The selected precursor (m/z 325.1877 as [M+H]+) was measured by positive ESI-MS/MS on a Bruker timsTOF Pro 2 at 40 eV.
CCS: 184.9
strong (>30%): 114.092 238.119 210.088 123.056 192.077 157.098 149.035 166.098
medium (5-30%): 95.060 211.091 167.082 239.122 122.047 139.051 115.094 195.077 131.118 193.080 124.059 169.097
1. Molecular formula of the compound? C15H24N4O4
2. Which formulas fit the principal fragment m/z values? 238.119 C11H16N3O3+; 210.088 C9H12N3O3+; 192.077 C9H10N3O2+; 166.098 C8H12N3O+; 157.098 C7H13N2O2+; 149.035 C7H5N2O2+; 123.056 C6H7N2O+; 114.092 C6H12NO+
3. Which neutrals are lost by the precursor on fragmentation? C4H9NO (morpholine) to 238.119
4. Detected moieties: ester, tertiary amine, urea, morpholine
5. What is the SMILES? CCOC(=O)c1cc(NC(=O)NCCN2CCOCC2)cn1C
